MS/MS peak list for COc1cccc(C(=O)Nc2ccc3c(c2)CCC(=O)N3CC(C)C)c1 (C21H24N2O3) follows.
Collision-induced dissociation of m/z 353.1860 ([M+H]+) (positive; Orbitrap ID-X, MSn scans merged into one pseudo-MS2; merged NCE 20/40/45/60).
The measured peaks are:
strong (>30%): 92.026 [C6H4O+] 125.060 135.044 [C8H7O2+] 297.124 [C17H17N2O3+] 353.186 [C21H25N2O3+]
medium (5-30%): 51.023 [C4H3+] 63.023 [C5H3+] 64.031 [C5H4+] 77.038 [C6H5+] 95.049 [C6H7O+] 135.055 161.071 [C9H9N2O+]
